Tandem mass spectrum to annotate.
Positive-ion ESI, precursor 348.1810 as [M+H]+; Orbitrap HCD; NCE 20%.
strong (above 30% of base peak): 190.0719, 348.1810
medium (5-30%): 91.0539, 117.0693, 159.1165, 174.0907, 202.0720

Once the [M+H]+ adduct is accounted for, M = 348.1810 - 1.0073 = 347.1737 Da.
Neutral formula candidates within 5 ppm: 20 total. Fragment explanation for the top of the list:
C10H27F2N7S2 -0.1 ppm, 54%
C20H29NS2 -1.2 ppm, 82%
C20H21N5O -2.6 ppm, 100%
C12H23ClFN9 -3.4 ppm, 93%
The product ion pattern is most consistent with C20H21N5O (mass error -2.6 ppm, RDBE 13).
The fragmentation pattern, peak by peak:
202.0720 C9H8N5O+, loss of C11H14
190.0719 C8H8N5O+, loss of C12H14
174.0907 C11H12NO+, loss of C9H10N4
159.1165 C12H15+, loss of C8H7N5O
117.0693 C9H9+, loss of C11H13N5O
91.0539 C7H7+, loss of C13H15N5O; benzyl/tropylium
Best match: CC1CCC(c2ccccc2)N(C(=O)c2cccc(-n3cncn3)n2)C1 [C20H21N5O]
